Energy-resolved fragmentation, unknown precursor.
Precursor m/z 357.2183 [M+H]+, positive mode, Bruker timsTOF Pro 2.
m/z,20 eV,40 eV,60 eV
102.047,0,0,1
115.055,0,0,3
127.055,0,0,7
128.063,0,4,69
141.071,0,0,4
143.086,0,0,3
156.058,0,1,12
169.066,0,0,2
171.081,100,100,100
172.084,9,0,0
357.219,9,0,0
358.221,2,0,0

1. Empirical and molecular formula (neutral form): C21H28N2O3
2. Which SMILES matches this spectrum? COc1ccc(CN2CCCC(O)(CC(=O)N(C)C)C2)c2ccccc12
